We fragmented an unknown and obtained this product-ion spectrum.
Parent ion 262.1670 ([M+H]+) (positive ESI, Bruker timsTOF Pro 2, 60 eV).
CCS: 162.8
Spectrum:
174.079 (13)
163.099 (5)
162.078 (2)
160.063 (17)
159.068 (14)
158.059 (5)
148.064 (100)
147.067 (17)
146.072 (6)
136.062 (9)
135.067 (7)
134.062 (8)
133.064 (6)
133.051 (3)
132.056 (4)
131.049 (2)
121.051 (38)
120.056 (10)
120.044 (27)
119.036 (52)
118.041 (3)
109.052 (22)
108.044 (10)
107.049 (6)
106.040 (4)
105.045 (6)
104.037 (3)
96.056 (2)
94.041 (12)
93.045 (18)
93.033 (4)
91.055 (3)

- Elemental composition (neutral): C13H19N5O
- Report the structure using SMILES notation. N1(c2ncnc3[nH]ncc23)CC(CC)OC(CC)C1
